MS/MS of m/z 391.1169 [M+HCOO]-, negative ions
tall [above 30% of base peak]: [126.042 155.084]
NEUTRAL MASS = 346.1197
CANDIDATE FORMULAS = C17H19ClN4O2 (-2.8 ppm), C13H28FO3PS2 (-4.2 ppm), C15H20F2N2O3S (+7.0 ppm); 87 CHNOPSFCl formulas within 10 ppm
FORMULA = C17H19ClN4O2
FRAGMENTS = 155.084 C7H11N2O2-
SMILES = C(C)NC(=O)CN(CC)C(=O)c1ccnc(-c2ccc(Cl)cc2)n1
NAME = 2-{1-[2-(4-chlorophenyl)pyrimidin-4-yl]-N-ethylformamido}-N-ethylacetamide
INSTRUMENT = Bruker timsTOF Pro 2
COLLISION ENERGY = stepped 20/40/60 eV
CCS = 194.1
